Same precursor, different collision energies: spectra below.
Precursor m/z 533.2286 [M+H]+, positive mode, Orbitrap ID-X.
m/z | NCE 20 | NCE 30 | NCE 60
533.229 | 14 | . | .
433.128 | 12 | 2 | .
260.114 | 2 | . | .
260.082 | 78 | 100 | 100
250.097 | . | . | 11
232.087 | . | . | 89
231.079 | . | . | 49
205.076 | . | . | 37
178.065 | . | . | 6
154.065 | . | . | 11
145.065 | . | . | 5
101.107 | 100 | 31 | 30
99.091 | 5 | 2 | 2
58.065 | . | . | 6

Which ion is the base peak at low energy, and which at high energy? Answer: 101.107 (C5H13N2+) and 260.082 (C16H10N3O+), respectively.
Annotated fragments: 433.128 C24H16F3N4O+, 260.082 C16H10N3O+, 232.087 C15H10N3+, 101.107 C5H13N2+. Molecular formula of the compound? C29H27F3N6O. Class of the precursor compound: Benzene and substituted derivatives / Anilides. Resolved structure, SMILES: Cc1ccc(C(=O)Nc2ccc(CN3CCN(C)CC3)c(C(F)(F)F)c2)cc1C#Cc1cnc2cccnn12. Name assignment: Ponatinib.
